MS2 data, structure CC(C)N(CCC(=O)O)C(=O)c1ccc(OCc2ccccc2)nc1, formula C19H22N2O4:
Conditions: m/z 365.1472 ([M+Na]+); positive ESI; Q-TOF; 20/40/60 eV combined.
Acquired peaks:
Major: m/z 91.054 [C7H7+], 212.071 [C13H10NO2+], 325.154 [C19H21N2O3+], 365.147 [C19H22N2NaO4+]
Moderate: m/z 252.065
Minor: m/z 136.071, 143.082, 147.079, 159.148
Collision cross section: 201.4
